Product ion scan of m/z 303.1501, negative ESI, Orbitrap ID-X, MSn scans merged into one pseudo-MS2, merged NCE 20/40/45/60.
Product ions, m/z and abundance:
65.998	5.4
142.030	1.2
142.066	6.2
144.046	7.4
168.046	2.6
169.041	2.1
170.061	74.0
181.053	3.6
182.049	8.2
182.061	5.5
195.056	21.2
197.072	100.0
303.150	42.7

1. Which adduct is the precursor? [M-H]-
2. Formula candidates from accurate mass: C20H20N2O (-0.6 ppm), C10H18F2N8O (+0.7 ppm), C12H24N4O3S (+1.5 ppm), C14H25ClF4 (-2.4 ppm); 11 CHNOPSFCl formulas within 5 ppm
3. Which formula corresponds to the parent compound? C20H20N2O
4. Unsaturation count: 12
5. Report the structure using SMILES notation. c1cc(CN2CCc3[nH]c4ccccc4c(=O)c3C2)ccc1C
